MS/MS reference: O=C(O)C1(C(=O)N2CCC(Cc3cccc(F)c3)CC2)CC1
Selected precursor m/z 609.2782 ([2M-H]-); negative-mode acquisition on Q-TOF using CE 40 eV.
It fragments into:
above 30% of base peak | 260.1456	163.0928
5-30% | 84.0460
below 5% | 109.0461
Ion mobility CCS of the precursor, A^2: 242.3
